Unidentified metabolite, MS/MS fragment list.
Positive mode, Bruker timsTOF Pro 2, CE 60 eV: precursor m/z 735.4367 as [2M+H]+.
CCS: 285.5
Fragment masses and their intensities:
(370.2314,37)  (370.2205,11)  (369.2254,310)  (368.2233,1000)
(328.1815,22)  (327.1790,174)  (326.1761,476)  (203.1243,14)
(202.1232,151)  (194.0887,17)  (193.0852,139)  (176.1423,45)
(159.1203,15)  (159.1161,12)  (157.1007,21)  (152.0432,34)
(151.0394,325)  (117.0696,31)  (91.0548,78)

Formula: C23H29NO3
Smiles: COc1cc(C(=O)N2CCC(Cc3ccccc3)CC2)ccc1OC(C)C
